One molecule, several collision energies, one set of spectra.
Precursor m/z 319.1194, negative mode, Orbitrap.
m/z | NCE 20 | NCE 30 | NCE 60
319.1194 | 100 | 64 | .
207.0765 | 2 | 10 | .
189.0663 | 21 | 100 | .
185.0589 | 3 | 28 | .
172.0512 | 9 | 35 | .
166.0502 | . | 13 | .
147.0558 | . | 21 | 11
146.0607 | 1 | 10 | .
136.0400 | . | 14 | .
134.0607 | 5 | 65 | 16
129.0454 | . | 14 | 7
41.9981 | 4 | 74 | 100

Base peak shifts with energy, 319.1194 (C18H15N4O2-) first, then 41.9981 (CNO-) at the top of the ramp.
Adduct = [M-H]-
Formula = C18H16N4O2
Smiles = NC(=O)c1cccc(CCNC(=O)c2ccc3nccnc3c2)c1
